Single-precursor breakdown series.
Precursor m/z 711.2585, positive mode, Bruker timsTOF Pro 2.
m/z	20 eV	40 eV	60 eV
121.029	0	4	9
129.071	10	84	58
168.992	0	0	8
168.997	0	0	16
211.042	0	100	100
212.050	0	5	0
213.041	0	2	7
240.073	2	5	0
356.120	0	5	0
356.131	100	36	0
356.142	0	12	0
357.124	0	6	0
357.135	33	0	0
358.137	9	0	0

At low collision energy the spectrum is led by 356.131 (C20H22NO3S+); at high energy, 211.042 (C10H11O3S+) takes over.
ADDUCT	[2M+H]+
FRAGMENTS	356.131 C20H22NO3S+, 211.042 C10H11O3S+, 168.997 C7H5O3S+, 129.071 C10H9+
FORMULA	C20H21NO3S
SMILES	CC(C)S(=O)(=O)c1ccc(C(=O)NC2C3Cc4ccccc4C32)cc1
